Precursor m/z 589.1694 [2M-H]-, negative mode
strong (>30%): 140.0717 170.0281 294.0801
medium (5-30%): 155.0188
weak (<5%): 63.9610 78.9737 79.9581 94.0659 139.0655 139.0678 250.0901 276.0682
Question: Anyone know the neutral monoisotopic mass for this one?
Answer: 295.0878
Question: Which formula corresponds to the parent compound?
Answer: C14H17NO4S
Question: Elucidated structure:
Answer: O=C(O)C1CC1C1CC1NS(=O)(=O)Cc1ccccc1
Question: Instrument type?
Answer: Bruker timsTOF Pro 2
Question: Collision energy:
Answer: 40 eV
Question: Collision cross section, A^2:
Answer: 226.4
